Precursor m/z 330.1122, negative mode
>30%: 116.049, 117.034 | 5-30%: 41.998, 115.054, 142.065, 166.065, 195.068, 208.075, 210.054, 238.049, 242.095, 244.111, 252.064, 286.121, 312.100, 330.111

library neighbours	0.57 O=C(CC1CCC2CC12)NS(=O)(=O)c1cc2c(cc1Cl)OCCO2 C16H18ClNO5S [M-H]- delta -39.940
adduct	[M-H]-
neutral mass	331.1208
formula	C21H17NO3
fragments	312.100 C21H14NO2-; 286.121 C20H16NO-; 252.064 C15H10NO3-; 238.049 C14H8NO3-; 208.075 C14H10NO-; 195.068 C13H9NO-; 142.065 C10H8N-; 115.054 C9H7-
smiles	O=C1CC(c2ccccc2)Cc2[nH]c(=O)c(-c3ccccc3)c(O)c21
instrument	Orbitrap ID-X
collision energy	NCE 60%
